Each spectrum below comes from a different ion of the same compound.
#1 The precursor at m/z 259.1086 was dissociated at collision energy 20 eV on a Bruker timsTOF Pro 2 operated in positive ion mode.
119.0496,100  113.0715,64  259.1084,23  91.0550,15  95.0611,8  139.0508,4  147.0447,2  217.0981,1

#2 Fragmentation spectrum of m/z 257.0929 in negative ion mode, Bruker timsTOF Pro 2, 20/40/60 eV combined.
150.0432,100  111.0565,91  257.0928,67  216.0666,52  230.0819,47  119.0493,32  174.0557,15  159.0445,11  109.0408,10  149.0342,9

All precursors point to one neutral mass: 258.1013 from 259.1086 as [M+H]+, 258.1002 from 257.0929 as [M-H]-.
Which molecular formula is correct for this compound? C14H14N2O3
Major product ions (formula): from the [M+H]+ precursor, 139.0508 C6H7N2O2+; 119.0496 C8H7O+; 113.0715 C5H9N2O+; 95.0611 C5H7N2+; 91.0550 C7H7+
Candidate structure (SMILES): N#CCC1(O)CN(C(=O)C2Cc3ccccc3O2)C1
